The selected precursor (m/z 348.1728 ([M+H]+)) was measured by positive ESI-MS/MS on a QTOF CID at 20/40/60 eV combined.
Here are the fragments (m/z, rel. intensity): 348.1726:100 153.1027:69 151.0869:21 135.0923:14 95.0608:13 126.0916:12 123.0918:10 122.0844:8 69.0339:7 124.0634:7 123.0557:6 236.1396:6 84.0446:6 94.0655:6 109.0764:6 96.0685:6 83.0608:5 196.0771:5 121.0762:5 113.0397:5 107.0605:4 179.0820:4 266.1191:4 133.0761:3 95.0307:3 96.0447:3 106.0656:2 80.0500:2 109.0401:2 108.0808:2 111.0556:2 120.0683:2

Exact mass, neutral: 347.1645. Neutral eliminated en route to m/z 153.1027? C10H10FNO2. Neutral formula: C18H22FN3O3. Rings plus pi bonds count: 9. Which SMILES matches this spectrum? CC(CNC(=O)C1CCOC1c1ccnn1C)Oc1cccc(F)c1.
